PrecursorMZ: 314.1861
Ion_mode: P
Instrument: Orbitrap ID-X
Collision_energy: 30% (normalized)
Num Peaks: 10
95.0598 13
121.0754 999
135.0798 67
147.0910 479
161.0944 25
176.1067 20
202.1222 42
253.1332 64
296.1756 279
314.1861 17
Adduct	[M+H]+
Neutral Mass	313.1790
Formula	C18H23N3O2
Precursor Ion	C18H24N3O2+
Name	1-(4-METHOXYPHENYL)-2-[4-(PYRIDIN-2-YL)PIPERAZIN-1-YL]ETHAN-1-OL
Smiles	COc1ccc(C(O)CN2CCN(c3ccccn3)CC2)cc1
